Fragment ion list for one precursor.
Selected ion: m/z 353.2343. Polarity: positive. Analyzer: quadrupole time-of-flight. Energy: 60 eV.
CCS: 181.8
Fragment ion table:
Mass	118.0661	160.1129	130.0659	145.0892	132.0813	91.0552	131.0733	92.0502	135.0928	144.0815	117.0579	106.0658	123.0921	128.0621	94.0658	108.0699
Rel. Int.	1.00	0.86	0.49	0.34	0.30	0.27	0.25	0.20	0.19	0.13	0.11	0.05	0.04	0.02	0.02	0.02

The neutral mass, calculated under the [M+H]+ assumption, is 353.2343 - 1.0073 = 352.2270 Da.
Taking C21H28N4O from the 26 candidates at 10 ppm (+2.0 ppm error, RDBE 10).
Reading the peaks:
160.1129 C11H14N+, loss of C10H15N3O
145.0892 C10H11N+, loss of C11H18N3O
132.0813 C9H10N+, loss of C12H19N3O
131.0733 C9H9N+, loss of C12H20N3O
130.0659 C9H8N+, loss of C12H21N3O
118.0661 C8H8N+, loss of C13H21N3O
91.0552 C7H7+, loss of C14H22N4O; benzyl/tropylium
Assign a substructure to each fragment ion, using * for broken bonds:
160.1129 *CN1c2ccccc2CCC1C
145.0892 *N1c2ccccc2CCC1C
132.0813 *C1CCc2ccccc2N1*
131.0733 *C1CCc2ccccc2N1*
Final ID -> c12ccccc1CCC(C)N2CCC(=O)NCc1cccnc1N(C)C | C21H28N4O
